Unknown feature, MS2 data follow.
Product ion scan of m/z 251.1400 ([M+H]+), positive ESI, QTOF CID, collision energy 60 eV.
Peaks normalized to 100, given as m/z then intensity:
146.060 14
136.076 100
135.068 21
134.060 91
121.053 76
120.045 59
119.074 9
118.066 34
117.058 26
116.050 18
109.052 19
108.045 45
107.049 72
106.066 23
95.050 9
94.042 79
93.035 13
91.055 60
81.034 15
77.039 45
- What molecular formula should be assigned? C13H18N2O3
- Assigned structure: c1cc(O)ccc1N1CCN(C(=O)OCC)CC1
